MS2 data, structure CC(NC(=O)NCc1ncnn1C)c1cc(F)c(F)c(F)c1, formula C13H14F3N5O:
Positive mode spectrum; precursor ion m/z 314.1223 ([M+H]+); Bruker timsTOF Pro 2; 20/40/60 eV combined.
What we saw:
- +++ > 30 %: 113.0829 [C4H9N4+],96.0562,84.0563 [C3H6N3+]
- ++ 5–30 %: 139.0619 [C5H7N4O+],159.0421 [C8H6F3+],119.0297 [C8H4F+]
- + ≤ 5 %: 139.0359 [C8H5F2+],99.0235
